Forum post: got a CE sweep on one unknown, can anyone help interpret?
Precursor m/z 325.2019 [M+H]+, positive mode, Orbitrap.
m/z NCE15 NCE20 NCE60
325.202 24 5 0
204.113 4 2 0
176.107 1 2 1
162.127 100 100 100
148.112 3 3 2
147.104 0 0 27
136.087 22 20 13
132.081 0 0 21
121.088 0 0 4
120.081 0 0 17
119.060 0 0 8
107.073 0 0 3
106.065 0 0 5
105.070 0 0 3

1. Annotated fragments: 162.127 C11H16N+, 147.104 C10H13N+, 136.087 C7H10N3+, 132.081 C9H10N+, 120.081 C8H10N+
2. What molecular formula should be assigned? C19H24N4O
3. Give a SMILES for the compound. CCC(Nc1ccc(C)cc1C)C(=O)NN=Cc1cccc(C)n1
